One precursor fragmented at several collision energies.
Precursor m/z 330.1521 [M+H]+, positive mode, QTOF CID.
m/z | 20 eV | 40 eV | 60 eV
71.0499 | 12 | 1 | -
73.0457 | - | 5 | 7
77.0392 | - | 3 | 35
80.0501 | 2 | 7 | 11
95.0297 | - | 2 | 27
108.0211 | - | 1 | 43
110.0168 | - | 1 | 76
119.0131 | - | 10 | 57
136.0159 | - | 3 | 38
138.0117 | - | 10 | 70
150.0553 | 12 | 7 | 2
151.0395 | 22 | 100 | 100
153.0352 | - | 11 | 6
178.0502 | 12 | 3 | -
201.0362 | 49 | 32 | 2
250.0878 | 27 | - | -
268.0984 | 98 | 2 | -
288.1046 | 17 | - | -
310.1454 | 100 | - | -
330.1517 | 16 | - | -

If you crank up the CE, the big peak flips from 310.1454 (C16H21FNO4+) to 151.0395 (C8H7O3+).
1. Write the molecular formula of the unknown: C16H21F2NO4
2. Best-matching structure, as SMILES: O(C)c1cccc(C(=O)NC2CC(OC(C)C)C2)c1OC(F)F
